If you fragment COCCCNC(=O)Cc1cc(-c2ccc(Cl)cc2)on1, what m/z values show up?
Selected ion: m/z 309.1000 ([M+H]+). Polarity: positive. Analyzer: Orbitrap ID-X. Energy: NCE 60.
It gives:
"138.9945","100"
"220.0161","68" [C11H7ClNO2+]
"164.0261","40" [C9H7ClN+]
"137.0152","24"
"219.0321","18" [C11H8ClN2O+]
"125.0152","18" [C7H6Cl+]
"58.0651","15" [C3H8N+]
"151.0182","14"
"192.0211","13" [C10H7ClNO+]
"210.0317","9"
"128.0494","9" [C9H6N+]
"68.9970","8"
"165.0103","8"
"45.0335","8" [C2H5O+]
"231.0321","8" [C12H8ClN2O+]
"179.0133","7"
"67.0290","5"
"137.0709","5" [C7H9N2O+]
"59.0491","5" [C3H7O+]
